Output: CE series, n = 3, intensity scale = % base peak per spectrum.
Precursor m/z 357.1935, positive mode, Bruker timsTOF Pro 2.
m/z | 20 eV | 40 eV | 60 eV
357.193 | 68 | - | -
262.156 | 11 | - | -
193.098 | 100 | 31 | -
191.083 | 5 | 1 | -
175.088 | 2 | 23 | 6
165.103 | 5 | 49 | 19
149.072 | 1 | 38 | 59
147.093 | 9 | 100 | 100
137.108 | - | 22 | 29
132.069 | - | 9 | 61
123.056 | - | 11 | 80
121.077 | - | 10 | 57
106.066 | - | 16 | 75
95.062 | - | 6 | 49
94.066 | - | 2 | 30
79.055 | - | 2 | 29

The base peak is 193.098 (C10H13N2O2+) when the collision energy is low and 147.093 (C9H11N2+) when it is high.
Precursor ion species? [M+H]+. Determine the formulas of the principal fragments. 262.156 C14H20N3O2+; 193.098 C10H13N2O2+; 175.088 C10H11N2O+; 165.103 C9H13N2O+; 149.072 C8H9N2O+; 147.093 C9H11N2+; 137.108 C8H13N2+; 132.069 C8H8N2+. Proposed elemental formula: C19H24N4O3. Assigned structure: Cn1cc(C(=O)N2CCC(Oc3ccccn3)C2)c(C2CCOCC2)n1.
